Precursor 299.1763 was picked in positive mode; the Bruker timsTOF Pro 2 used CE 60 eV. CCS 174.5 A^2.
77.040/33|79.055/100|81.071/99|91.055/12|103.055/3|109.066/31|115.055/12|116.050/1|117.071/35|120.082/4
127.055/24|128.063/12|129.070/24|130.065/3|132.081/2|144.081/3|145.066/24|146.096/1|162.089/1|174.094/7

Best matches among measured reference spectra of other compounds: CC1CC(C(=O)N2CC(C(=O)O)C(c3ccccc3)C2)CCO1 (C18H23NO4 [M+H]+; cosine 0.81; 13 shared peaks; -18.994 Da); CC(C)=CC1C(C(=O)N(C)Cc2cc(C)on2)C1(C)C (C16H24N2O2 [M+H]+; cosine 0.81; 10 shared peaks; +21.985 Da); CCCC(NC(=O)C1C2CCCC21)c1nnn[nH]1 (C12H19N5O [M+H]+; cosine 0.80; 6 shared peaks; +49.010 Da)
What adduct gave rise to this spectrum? [M+H]+
Candidate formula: C18H22N2O2
What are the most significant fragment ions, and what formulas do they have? 117.071 C9H9+; 81.071 C6H9+; 79.055 C6H7+
Identify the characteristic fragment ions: 91.055 = benzyl/tropylium; 77.040 = phenyl
From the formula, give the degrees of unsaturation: 9
2D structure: NC(=O)C1CN(C(=O)C2C3CCCC32)CC1c1ccccc1
